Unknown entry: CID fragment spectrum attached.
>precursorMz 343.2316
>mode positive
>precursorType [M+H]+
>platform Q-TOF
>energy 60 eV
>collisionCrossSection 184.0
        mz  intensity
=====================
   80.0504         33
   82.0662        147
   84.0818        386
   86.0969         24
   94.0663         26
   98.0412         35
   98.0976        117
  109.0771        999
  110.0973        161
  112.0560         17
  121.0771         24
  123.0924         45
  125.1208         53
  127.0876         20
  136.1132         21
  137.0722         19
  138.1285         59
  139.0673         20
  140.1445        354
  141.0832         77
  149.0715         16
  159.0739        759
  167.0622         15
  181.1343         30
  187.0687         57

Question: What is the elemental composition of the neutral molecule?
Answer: C17H28F2N4O
Question: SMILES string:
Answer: Cc1nn(C(F)F)c(C)c1CC(=O)NC1CCN(CC(C)C)CC1
